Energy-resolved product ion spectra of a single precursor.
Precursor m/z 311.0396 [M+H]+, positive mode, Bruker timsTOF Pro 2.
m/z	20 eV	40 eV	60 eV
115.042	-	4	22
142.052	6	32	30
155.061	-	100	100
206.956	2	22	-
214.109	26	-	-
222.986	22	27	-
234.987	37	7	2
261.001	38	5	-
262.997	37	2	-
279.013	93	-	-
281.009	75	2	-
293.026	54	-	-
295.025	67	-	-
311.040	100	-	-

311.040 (C13H16BrN2O2+) dominates at low energy and 155.061 (C10H7N2+) at high energy.
formula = C13H15BrN2O2
smiles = COC1CC(CO)N(c2ccc(C#N)cc2Br)C1
